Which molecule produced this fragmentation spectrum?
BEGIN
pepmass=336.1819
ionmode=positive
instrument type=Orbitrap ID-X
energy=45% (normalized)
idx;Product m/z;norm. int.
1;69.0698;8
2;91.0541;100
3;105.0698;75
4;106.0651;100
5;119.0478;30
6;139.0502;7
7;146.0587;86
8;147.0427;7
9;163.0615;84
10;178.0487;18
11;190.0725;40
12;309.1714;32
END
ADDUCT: [M+H]+
NEUTRAL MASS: 335.1746
FRAGMENTS: 146.0587 C7H6N4+, 106.0651 C7H8N+, 91.0541 C7H7+
FORMULA: C19H21N5O
SMILES: CC(C)(C)C(NC(=O)c1ccnc(-n2cncn2)c1)c1ccccc1
